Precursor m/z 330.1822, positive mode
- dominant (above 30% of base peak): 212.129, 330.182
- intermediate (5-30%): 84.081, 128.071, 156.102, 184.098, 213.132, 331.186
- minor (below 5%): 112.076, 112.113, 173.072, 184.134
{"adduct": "[M+H]+", "formula": "C18H23N3O3", "fragments": "212.129 C11H18NO3+, 184.098 C9H14NO3+, 156.102 C8H14NO2+, 128.071 C6H10NO2+, 84.081 C5H10N+", "diagnostic_ions": "84.081 = tetrahydropyridinium (piperidine type)", "rdbe": "9", "name": "ethyl (3S)-1-[3-(1H-1,3-benzodiazol-1-yl)propanoyl]piperidine-3-carboxylate", "smiles": "CCOC(=O)C1CCCN(C(=O)CCn2cnc3ccccc32)C1", "instrument": "Bruker timsTOF Pro 2", "collision_energy": "stepped 20/40/60 eV", "ccs": "175.5"}
